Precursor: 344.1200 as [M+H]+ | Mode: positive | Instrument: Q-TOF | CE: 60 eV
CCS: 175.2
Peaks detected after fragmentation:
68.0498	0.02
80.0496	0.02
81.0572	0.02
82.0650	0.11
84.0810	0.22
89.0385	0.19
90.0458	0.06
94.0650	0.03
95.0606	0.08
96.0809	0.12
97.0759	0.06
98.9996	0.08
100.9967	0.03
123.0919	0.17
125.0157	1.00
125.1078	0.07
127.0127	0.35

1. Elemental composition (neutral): C15H22ClN3O2S
2. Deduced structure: CN(Cc1ccc(Cl)cc1)S(=O)(=O)N1CCN2CCCC2C1
